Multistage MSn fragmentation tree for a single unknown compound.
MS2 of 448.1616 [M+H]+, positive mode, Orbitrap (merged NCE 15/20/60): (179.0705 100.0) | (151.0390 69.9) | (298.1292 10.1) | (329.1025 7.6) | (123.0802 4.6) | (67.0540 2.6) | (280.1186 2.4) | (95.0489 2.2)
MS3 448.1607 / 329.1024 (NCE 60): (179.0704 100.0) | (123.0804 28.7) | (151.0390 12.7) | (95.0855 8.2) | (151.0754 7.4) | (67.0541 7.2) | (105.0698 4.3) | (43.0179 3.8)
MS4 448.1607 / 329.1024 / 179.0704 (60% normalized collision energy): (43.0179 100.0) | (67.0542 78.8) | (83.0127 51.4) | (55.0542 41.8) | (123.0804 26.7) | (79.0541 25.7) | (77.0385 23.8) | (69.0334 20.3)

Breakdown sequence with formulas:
C22H26NO9+, minus C4H9NO3 gives C18H17O6+, minus C8H6O3 gives C10H11O3+
From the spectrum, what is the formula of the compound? C22H25NO9. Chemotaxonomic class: Depsides and depsidones. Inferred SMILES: Cc1cc(OC(=O)c2c(C)c(C)c(O)c(C)c2O)cc(O)c1C(=O)NC(C(=O)O)C(C)O.
